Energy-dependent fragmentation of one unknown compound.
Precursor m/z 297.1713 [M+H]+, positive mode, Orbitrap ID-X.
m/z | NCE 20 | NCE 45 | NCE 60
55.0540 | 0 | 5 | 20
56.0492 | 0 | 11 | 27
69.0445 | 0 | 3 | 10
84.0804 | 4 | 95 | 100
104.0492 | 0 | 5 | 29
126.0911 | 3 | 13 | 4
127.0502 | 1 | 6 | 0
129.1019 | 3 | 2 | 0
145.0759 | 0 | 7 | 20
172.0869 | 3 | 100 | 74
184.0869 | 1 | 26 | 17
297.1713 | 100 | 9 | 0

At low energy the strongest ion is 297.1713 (C17H21N4O+), but at high energy 84.0804 (C5H10N+) outgrows it.
Which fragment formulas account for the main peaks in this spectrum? 184.0869 C11H10N3+; 172.0869 C10H10N3+; 145.0759 C9H9N2+; 126.0911 C7H12NO+; 84.0804 C5H10N+; 56.0492 C3H6N+; 55.0540 C4H7+
Molecular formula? C17H20N4O
Compound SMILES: CC(=O)N1CCC(Nc2cc(-c3ccccc3)ncn2)CC1
Q: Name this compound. 1-{4-[(6-phenylpyrimidin-4-yl)amino]piperidin-1-yl}ethan-1-one
